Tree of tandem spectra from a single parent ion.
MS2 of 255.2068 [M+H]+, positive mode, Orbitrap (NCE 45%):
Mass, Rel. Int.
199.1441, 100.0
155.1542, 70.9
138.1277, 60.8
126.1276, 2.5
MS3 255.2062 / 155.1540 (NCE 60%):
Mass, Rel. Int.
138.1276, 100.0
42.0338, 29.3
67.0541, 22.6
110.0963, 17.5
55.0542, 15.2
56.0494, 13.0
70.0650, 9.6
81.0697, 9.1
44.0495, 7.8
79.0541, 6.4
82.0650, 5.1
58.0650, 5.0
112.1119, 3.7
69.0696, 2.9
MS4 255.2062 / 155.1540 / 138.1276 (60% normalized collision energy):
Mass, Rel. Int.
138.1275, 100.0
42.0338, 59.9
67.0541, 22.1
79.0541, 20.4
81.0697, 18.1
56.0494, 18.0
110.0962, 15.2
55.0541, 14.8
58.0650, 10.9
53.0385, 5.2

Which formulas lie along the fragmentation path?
C14H27N2O2+, minus C5H8O2 gives C9H19N2+, minus H3N gives C9H16N+
1. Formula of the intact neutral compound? C14H26N2O2
2. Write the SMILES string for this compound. CC(C)(C)OC(=O)N1CCC2(CCNCC2)CC1
